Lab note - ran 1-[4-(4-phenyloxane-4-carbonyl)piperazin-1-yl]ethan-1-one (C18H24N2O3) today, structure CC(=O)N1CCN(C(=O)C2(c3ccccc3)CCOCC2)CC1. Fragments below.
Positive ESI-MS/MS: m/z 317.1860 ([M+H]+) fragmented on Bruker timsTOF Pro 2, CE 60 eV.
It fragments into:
30-100%:
91.0546 [C7H7+] / 103.0546 [C8H7+]
5-30%:
87.0920 [C4H11N2+] / 105.0703 [C8H9+] / 116.0622 [C9H8+] / 117.0699 [C9H9+] / 128.0625 [C10H8+] / 131.0860 [C10H11+]
